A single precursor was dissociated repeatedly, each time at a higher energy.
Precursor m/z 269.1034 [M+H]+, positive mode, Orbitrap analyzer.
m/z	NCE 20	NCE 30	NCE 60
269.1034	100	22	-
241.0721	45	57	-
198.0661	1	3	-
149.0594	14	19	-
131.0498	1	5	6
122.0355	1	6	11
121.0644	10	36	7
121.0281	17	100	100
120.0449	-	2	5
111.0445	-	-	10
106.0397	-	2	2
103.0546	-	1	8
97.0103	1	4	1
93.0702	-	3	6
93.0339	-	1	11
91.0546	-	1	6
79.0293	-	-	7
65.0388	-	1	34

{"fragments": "241.0721 C12H9N4O2+, 121.0644 C8H9O+, 93.0339 C6H5O+, 65.0388 C5H5+", "formula": "C14H12N4O2", "smiles": "CCOc1ccccc1-c1nc(-c2ccncn2)no1"}
